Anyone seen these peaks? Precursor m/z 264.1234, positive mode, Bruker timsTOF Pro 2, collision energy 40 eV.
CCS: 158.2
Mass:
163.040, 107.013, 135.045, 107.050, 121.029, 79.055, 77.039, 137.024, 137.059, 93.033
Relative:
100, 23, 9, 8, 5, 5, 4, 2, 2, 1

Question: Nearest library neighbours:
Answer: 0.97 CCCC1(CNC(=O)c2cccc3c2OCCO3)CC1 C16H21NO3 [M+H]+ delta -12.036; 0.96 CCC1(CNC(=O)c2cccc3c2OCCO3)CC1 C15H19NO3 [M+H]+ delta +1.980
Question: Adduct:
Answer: [M+H]+
Question: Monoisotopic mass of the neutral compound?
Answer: 263.1158
Question: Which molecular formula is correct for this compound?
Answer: C14H17NO4
Question: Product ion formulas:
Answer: 163.040 C9H7O3+, 135.045 C8H7O2+, 107.013 C6H3O2+
Question: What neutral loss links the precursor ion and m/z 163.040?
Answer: C5H11NO
Question: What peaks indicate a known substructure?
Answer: 77.039 = phenyl
Question: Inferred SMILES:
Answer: CC1(O)CC(NC(=O)c2cccc3c2OCCO3)C1
